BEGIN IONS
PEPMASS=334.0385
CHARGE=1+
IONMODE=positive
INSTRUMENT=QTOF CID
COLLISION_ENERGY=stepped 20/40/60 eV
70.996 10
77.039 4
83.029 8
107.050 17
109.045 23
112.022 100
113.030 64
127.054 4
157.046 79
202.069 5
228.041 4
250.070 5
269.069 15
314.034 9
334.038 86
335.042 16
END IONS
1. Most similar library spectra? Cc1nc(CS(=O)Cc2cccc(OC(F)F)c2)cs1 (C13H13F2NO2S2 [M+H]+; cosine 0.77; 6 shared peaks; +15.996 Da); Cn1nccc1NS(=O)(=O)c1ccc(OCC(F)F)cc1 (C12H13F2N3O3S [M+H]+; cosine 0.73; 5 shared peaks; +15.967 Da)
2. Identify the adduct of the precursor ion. [M+H]+
3. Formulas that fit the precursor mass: C18H8ClN3O2 (+2.2 ppm), C13H13F2NO3S2 (+2.2 ppm), C8H11F4N5OS2 (-8.7 ppm), C11H13ClN3O5P (+9.3 ppm); 91 CHNOPSFCl formulas within 10 ppm
4. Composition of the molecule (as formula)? C13H13F2NO3S2
5. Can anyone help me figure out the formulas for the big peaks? 314.034 C13H13FNO3S2+; 157.046 C8H7F2O+; 113.030 C5H7NS+
6. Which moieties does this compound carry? sulfone, benzene ring, thiazole
7. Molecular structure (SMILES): Cc1nc(CS(=O)(=O)Cc2cccc(OC(F)F)c2)cs1
8. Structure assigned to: 4-({[3-(difluoromethoxy)phenyl]methanesulfonyl}methyl)-2-methyl-1,3-thiazole
